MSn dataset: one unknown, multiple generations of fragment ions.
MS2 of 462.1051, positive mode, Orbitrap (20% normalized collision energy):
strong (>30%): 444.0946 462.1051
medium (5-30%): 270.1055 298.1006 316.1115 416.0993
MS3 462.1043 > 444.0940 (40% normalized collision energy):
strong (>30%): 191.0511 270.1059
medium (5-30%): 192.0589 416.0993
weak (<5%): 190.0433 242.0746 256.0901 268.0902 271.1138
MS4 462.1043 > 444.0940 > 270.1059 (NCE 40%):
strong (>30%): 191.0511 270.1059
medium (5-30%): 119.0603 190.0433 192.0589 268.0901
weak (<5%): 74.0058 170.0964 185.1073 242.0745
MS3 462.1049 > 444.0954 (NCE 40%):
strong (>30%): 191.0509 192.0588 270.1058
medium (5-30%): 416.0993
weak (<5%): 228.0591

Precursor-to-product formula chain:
C22H22ClFN3O3S+ -(H2O)-> C22H20ClFN3O2S+ -(C7H4ClFO2)-> C15H16N3S+
ADDUCT	[M+H]+
FORMULA	C22H21ClFN3O3S
SMILES	O=C(O)C1(Cc2cccc(Nc3nccs3)n2)CCC(Oc2cccc(Cl)c2F)CC1
